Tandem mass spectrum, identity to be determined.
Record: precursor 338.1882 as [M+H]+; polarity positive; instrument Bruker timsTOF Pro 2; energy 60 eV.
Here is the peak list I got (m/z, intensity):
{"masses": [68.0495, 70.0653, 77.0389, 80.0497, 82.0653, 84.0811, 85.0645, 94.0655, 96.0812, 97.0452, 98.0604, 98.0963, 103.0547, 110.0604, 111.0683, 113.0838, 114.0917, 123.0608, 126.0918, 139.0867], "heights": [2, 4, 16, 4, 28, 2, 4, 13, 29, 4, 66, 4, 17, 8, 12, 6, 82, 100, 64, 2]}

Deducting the [M+H]+ adduct from the precursor gives 338.1882 - 1.0073 = 337.1809 Da.
Filtering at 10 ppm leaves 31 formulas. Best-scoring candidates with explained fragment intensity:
C17H24FN3O3 +2.2 ppm, 98%
C10H21F2N9O2 +6.8 ppm, 95%
C12H22F3N7O -8.5 ppm, 95%
C22H24FNO -9.7 ppm, 98%
Coverage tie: C17H24FN3O3 and C22H24FNO. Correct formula C17H24FN3O3, mass error +2.2 ppm, RDBE 7.
Observed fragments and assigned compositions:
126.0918 C7H12NO+, loss of C10H13FN2O2
123.0608 C8H8F+, loss of C9H17N3O3
114.0917 C6H12NO+, loss of C11H13FN2O2
98.0604 C5H8NO+, loss of C12H17FN2O2
96.0812 C6H10N+, loss of C11H15FN2O3
The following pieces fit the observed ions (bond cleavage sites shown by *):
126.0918 *CN1CCCC1(*)COC
123.0608 *Cc1ccc(C)c(F)c1
114.0917 *N1CCCC1(*)COC
Structure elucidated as COCC1(C(N)=O)CCCN1CC(=O)NCc1ccc(C)c(F)c1; its formula is C17H24FN3O3.
